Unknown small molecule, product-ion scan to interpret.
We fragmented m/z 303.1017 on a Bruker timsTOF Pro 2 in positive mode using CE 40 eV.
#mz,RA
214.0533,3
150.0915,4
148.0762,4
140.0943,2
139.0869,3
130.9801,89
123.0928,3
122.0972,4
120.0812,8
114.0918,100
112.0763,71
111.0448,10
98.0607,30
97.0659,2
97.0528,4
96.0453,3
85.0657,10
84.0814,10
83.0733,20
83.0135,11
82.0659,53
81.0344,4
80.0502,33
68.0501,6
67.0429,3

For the [M+H]+ case the neutral comes to 303.1017 - 1.0073 = 302.0944 Da.
56 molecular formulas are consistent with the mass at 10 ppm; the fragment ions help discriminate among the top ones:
C11H16FN4O3P +0.1 ppm, 99%
C12H16ClFN4O2 -0.5 ppm, 99%
C12H18N2O5S +2.6 ppm, 99%
C10H20F2N2O2S2 +3.3 ppm, 90%
Coverage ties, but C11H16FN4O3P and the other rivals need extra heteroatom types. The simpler C12H18N2O5S is right (+2.6 ppm; RDBE 5).
Fragment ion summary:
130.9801 C4H3O3S+, loss of C8H16N2O2
114.0918 C6H12NO+, loss of C6H7NO4S
112.0763 C6H10NO+, loss of C6H9NO4S
98.0607 C5H8NO+, loss of C7H11NO4S
83.0733 C5H9N+, loss of C7H10NO5S
82.0659 C5H8N+, loss of C7H11NO5S
80.0502 C5H6N+, loss of C7H13NO5S
Portions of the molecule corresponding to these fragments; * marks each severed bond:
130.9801 *S(=O)(=O)c1ccoc1
114.0918 *N1CCCC1(*)COC
112.0763 *N1CCCC1(*)COC
The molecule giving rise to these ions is CNC(=O)C1(COC)CCCN1S(=O)(=O)c1ccoc1 (C12H18N2O5S).
Other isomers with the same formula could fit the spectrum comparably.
